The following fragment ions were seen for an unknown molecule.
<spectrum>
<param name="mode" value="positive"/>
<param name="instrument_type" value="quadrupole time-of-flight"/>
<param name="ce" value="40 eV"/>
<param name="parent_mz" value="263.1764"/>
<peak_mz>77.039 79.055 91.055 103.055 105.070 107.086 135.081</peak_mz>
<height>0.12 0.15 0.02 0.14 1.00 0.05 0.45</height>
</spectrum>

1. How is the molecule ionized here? [M+H]+
2. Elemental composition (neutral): C15H22N2O2
3. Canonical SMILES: COc1cccc(CNC2(C(N)=O)CCCC2)c1C
